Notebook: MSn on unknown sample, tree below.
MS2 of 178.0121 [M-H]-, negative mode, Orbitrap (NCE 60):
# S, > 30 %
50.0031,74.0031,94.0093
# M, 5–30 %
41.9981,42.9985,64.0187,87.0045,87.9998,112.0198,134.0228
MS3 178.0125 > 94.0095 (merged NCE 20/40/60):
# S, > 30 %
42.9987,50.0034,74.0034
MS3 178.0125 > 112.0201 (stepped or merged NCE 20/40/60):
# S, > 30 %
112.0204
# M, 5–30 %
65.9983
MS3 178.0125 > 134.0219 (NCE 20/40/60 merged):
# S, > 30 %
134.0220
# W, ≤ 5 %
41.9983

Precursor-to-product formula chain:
C6H3F3NO2- -(CH2F2O2)-> C5HFN-
C6H3F3NO2- -(CF2O)-> C5H3FNO-
C6H3F3NO2- -(CO2)-> C5H3F3N-
Formula	C6H4F3NO2
Smiles	O=C(O)c1ccc(C(F)(F)F)[nH]1
